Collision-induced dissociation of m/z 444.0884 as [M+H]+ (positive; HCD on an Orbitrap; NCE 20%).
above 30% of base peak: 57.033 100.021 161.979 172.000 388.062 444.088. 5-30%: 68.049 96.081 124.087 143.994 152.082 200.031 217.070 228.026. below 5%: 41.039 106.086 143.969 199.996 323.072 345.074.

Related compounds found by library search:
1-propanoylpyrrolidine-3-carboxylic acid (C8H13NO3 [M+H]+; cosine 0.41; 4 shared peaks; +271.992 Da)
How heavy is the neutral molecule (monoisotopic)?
443.0810
Which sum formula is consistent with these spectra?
C16H16F3N7OS2
Which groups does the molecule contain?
amide; trifluoromethyl
Suggested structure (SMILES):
CCC(=O)N(c1nnc(Sc2nn3c(C(F)(F)F)nnc3c(C)c2C)s1)C1CC1
